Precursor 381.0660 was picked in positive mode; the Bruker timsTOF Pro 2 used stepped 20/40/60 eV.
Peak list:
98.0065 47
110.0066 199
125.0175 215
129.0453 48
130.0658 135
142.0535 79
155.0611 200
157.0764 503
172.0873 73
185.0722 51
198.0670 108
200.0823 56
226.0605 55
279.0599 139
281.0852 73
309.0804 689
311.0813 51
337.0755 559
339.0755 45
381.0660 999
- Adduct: [M+H]+
- Empirical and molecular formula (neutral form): C18H12N4O4S
- Please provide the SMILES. O=C1CCC2(C(=O)O)N1c1ccccc1-c1nc(=O)c(-c3cccs3)nn12
